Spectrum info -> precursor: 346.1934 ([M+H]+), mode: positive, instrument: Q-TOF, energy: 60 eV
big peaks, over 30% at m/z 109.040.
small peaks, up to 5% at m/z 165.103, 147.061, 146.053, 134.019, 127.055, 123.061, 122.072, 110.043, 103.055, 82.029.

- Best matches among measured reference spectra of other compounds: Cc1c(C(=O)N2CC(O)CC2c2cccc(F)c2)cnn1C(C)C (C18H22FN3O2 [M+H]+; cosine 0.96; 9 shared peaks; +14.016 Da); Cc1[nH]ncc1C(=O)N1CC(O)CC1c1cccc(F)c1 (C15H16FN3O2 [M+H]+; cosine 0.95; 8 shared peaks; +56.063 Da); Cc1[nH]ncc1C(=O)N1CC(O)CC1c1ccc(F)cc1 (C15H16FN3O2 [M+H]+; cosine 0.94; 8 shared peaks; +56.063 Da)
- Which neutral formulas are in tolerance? C16H25F2N3O3 (-0.8 ppm), C19H24FN3O2 (+2.5 ppm), C18H32ClNOS (-9.2 ppm); 39 CHNOPSFCl formulas within 10 ppm
- Composition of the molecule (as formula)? C19H24FN3O2
- Which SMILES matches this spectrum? c1cc(C2CC(O)CN2C(=O)c2cnn(CC(C)C)c2C)ccc1F
- Name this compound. 5-(4-fluorophenyl)-1-[5-methyl-1-(2-methylpropyl)-1H-pyrazole-4-carbonyl]pyrrolidin-3-ol
